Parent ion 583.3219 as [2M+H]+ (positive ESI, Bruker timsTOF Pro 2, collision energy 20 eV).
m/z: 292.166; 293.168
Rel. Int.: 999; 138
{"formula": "C15H21N3O3"}
